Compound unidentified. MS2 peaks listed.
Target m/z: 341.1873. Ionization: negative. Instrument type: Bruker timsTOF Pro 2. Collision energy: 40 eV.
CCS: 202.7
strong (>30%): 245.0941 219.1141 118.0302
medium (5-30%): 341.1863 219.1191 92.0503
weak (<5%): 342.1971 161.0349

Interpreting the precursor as [M-H]- gives M = 341.1873 + 1.0073, i.e. 342.1946 Da.
Candidates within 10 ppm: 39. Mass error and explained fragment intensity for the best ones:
C20H26N2O3 +0.7 ppm, 100%
C13H26N8OS -1.3 ppm, 100%
C14H27N6O2P +3.7 ppm, 100%
C13H23FN8O2 +5.2 ppm, 100%
Tie-break: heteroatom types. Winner C20H26N2O3 (+0.7 ppm, RDBE 9); runner-up C13H26N8OS needs more element kinds.
Peak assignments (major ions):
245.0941 C13H13N2O3-, loss of C7H12
219.1141 C12H15N2O2-, loss of C8H10O
118.0302 C7H4NO-, loss of C13H21NO2
92.0503 C6H6N-, loss of C14H19NO3
Substructures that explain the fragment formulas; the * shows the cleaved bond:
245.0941 *C(=O)Nc1ccc(C(=O)NC2CCOCC2)cc1
219.1141 *Nc1ccc(C(=O)NC2CCOCC2)cc1
92.0503 *Nc1ccc(*)cc1
Structure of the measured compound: 4-[2-(cyclohex-1-en-1-yl)acetamido]-N-(oxan-4-yl)benzamide, C20H26N2O3, O=C(CC1=CCCCC1)Nc1ccc(C(=O)NC2CCOCC2)cc1.
